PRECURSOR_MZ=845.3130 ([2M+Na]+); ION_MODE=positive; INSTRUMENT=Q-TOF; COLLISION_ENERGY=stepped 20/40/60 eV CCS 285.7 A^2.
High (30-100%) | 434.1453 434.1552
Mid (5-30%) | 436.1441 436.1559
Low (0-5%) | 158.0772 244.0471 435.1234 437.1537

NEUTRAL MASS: 411.1617
FORMULA: C22H25N3O3S
PRECURSOR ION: C44H50N6NaO6S2+
SMILES: CCN(CC(=O)Nc1cccc(OC)c1)C(=O)c1sc2nc(C)cc(C)c2c1C
